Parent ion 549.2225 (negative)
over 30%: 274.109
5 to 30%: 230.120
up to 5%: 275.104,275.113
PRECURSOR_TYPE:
[2M-H]-
So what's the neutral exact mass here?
275.1158
Formula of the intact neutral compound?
C15H17NO4
Peak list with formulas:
274.109 C15H16NO4-; 230.120 C14H16NO2-
What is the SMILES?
C1(C(=O)O)c2ccoc2CCN1C(=O)C1CC2CC2C1
MS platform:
Bruker timsTOF Pro 2
Energy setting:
20 eV
Collision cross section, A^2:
226.6
